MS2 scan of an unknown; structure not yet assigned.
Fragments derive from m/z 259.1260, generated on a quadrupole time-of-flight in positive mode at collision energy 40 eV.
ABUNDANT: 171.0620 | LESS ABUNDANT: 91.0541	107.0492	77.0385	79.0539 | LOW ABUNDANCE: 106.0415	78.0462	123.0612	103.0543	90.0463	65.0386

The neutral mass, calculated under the [M+H]+ assumption, is 259.1260 - 1.0073 = 258.1187 Da.
14 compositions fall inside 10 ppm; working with C12H16F2N2O2 (+2.9 ppm; RDBE 5).
How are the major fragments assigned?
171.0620 C9H9F2O+, loss of C3H8N2O
107.0492 C7H7O+, loss of C5H10F2N2O
106.0415 C7H6O+, loss of C5H11F2N2O
91.0541 C7H7+, loss of C5H10F2N2O2; benzyl/tropylium
79.0539 C6H7+, loss of C6H10F2N2O2
78.0462 C6H6+, loss of C6H11F2N2O2
77.0385 C6H5+, loss of C6H12F2N2O2; phenyl
Candidate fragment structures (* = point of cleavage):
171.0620 *Cc1cccc(OCC(F)F)c1
91.0541 *Cc1cccc(*)c1
79.0539 *c1cccc(*)c1
78.0462 *c1cccc(*)c1
Formula C12H16F2N2O2 - structure CCNC(=O)NCc1cccc(OCC(F)F)c1.
